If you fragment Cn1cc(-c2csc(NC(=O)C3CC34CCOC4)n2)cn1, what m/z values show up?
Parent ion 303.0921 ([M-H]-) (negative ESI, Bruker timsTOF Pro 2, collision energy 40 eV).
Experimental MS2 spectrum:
111.0022|3(C4H3N2S-) 135.0568|7 145.0522|4 163.0072|11(C6H3N4S-) 165.0670|100 175.0212|11 178.0311|37 179.0403|34(C7H7N4S-) 190.0443|23 198.0679|3 217.0557|3(C10H9N4S-) 225.0764|3 239.0937|6 273.0786|2 303.0916|7(C14H15N4O2S-)
